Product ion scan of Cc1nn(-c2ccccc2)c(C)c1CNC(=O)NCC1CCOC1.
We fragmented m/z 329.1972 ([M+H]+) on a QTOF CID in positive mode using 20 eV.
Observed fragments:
m/z|intensidad
173.108|1.000
185.108|0.828
228.114|0.061
329.198|0.303
Collision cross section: 180.0
